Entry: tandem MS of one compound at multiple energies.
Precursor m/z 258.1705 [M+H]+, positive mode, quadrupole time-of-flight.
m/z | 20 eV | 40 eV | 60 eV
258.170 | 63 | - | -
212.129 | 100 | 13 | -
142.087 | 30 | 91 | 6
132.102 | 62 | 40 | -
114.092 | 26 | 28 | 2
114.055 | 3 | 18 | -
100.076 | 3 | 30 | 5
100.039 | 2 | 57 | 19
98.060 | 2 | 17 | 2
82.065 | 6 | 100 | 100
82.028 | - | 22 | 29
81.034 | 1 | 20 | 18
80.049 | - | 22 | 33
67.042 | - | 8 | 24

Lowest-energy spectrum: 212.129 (C11H18NO3+) on top. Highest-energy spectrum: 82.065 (C5H8N+) on top.
- Assigned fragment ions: 212.129 C11H18NO3+, 142.087 C7H12NO2+, 132.102 C6H14NO2+, 114.092 C6H12NO+, 114.055 C5H8NO2+, 100.076 C5H10NO+, 100.039 C4H6NO2+, 98.060 C5H8NO+
- MolecularFormula: C13H23NO4
- What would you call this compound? [(2S,4R)-1-(3-ethoxycyclobutanecarbonyl)-4-methoxypyrrolidin-2-yl]methanol
- 2D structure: C(C)OC1CC(C(=O)N2CC(OC)CC2CO)C1
